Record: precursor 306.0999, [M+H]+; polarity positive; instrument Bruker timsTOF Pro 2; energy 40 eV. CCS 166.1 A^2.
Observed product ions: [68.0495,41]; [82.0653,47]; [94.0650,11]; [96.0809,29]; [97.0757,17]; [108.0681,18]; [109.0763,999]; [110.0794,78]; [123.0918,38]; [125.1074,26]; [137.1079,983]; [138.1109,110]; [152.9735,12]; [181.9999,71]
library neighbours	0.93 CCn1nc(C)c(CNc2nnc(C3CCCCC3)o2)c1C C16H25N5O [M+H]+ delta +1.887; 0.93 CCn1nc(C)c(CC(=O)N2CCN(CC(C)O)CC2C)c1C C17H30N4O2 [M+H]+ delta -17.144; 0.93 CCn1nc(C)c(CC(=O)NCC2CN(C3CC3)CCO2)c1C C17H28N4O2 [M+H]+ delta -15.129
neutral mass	305.0922
formula	C11H14F3N5S
groups	pyrazole; trifluoromethyl
smiles	CCn1nc(C)c(CNc2nnc(C(F)(F)F)s2)c1C
